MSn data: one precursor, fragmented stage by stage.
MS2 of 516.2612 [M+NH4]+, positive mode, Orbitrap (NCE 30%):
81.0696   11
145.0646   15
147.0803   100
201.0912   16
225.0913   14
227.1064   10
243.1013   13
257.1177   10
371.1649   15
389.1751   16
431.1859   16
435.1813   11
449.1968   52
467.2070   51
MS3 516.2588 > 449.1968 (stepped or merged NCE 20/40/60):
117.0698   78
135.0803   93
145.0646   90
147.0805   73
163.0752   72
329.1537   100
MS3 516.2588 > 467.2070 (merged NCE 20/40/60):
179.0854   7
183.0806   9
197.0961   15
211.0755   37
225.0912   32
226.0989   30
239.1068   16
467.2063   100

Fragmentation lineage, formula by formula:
C28H38NO8+ -(CH9NO2)-> C27H29O6+
C28H38NO8+ -(CH7NO)-> C27H31O7+
- What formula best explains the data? C28H34O8
- Based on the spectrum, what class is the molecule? Triterpenoids
- Identify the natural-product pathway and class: Terpenoids > Triterpenoids > Limonoids
- What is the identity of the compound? Deacetylnimbin
- Give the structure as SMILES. COC(=O)CC1C2(C)C3=C(C)C(c4ccoc4)CC3OC2C(O)C2C(C)(C(=O)OC)C=CC(=O)C21C
- Family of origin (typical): Meliaceae
